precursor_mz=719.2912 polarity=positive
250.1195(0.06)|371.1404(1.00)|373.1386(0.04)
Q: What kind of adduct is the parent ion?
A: [2M+Na]+
Q: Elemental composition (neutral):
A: C18H24N2O3S
Q: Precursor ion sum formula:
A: C36H48N4NaO6S2+
Q: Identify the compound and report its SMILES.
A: C=CCNS(=O)(=O)Cc1ccc(NC(=O)C2CC3CCC2C3)cc1
Q: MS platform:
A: Bruker timsTOF Pro 2
Q: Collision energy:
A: 40 eV
Q: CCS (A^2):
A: 251.9
